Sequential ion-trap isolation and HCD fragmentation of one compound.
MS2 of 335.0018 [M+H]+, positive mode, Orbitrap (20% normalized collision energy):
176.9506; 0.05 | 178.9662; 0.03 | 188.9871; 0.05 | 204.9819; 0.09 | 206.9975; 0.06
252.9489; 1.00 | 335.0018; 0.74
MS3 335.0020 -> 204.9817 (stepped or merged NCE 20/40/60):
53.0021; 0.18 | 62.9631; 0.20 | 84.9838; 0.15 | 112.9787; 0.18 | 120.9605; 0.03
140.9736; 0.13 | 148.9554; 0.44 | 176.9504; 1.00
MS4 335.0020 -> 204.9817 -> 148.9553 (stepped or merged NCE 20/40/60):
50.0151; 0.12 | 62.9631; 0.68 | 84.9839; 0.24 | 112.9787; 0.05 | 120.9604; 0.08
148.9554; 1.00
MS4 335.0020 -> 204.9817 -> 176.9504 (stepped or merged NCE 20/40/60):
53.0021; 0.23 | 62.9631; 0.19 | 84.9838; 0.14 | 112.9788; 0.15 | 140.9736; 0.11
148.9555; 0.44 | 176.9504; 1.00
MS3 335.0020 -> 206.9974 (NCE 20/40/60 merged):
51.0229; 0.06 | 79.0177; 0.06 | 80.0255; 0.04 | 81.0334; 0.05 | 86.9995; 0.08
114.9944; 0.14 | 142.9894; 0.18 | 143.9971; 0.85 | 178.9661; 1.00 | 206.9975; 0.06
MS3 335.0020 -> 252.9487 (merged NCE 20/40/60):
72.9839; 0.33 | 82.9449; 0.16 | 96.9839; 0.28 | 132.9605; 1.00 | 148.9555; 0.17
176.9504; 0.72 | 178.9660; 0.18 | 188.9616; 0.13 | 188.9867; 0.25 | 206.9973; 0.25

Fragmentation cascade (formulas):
C12H13Cl2N2O3S+ -(C4H6N2)-> C8H7Cl2O3S+
formula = C12H12Cl2N2O3S
smiles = CCOc1cc(Cl)c(S(=O)(=O)n2ccnc2C)cc1Cl
